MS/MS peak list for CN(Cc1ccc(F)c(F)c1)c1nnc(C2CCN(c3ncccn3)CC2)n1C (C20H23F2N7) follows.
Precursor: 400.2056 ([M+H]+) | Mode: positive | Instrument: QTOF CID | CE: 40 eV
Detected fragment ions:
|Ion m/z|Intensity (%)|label|
|:-:|:-:|:-:|
|111.067|8|C4H7N4+|
|126.090|85||
|127.036|33|C7H5F2+|
|134.071|8|C7H8N3+|
|135.079|9||
|137.082|16|C6H9N4+|
|139.098|79|C6H11N4+|
|148.087|12|C8H10N3+|
|151.098|31|C7H11N4+|
|152.106|56||
|160.087|44|C9H10N3+|
|161.095|21||
|162.102|8|C9H12N3+|
|165.114|11|C8H13N4+|
|258.147|8|C12H16N7+|
|272.162|55|C13H18N7+|
|400.206|100|C20H24F2N7+|
CCS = 189.4
